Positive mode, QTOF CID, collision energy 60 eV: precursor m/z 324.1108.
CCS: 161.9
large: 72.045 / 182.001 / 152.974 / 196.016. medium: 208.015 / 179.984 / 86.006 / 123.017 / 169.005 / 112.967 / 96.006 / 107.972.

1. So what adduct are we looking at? [M+H]+
2. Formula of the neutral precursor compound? C11H16F3N5OS
3. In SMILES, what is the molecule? CN(C)C(=O)N1CCCN(c2nnc(C(F)(F)F)s2)CC1
